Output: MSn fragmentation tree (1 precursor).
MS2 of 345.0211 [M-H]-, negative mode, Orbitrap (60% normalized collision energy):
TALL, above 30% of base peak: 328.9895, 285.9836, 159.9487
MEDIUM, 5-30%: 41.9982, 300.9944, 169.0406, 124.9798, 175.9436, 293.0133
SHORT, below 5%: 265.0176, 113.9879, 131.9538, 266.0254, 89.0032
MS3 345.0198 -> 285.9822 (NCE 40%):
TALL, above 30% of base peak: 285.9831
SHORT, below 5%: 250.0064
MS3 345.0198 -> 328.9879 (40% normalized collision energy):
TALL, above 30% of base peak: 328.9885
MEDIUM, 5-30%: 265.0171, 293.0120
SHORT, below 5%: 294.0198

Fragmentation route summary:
C17H11Cl2N2O2- -(C2H5NO)-> C15H6Cl2NO-
C17H11Cl2N2O2- -(CH4)-> C16H7Cl2N2O2-
{"formula": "C17H12Cl2N2O2", "smiles": "COc1c(Cl)cc(C(=O)Nc2cccc3ncccc23)cc1Cl"}
